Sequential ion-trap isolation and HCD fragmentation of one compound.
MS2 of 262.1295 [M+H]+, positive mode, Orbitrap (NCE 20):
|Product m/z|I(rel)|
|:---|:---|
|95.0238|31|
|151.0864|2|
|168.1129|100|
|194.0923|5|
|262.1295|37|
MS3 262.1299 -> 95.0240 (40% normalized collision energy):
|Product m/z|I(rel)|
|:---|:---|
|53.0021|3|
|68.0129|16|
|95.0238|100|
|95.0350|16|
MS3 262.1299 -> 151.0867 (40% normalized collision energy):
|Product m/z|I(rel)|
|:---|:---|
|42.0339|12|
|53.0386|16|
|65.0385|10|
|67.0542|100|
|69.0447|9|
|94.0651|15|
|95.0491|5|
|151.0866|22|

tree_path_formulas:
C12H16N5O2+ -(C8H13N3O)-> C4H3N2O+
C12H16N5O2+ -(C4H5N3O)-> C8H11N2O+
Composition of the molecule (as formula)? C12H15N5O2
Any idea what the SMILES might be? Cc1noc(C2CCCN(C(=O)c3cn[nH]c3)C2)n1
